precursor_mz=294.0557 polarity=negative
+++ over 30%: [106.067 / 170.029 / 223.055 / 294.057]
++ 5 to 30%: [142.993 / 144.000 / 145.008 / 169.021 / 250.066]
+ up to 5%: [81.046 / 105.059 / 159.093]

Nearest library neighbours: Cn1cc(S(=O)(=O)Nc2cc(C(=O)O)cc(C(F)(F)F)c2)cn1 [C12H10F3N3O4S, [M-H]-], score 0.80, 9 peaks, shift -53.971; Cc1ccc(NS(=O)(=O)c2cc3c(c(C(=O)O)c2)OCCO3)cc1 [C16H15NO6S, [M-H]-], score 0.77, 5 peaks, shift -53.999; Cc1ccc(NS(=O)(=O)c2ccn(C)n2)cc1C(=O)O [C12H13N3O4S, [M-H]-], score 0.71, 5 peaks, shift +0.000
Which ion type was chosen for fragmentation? [M-H]-
Candidate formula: C12H13N3O4S
Can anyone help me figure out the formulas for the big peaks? 170.029 C7H8NO2S-, 145.008 C4H5N2O2S-, 106.067 C7H8N-
Canonical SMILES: Cc1ccc(NS(=O)(=O)c2cnn(C)c2)cc1C(=O)O
Which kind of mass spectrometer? Bruker timsTOF Pro 2
Energy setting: 20 eV
Collision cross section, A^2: 159.7
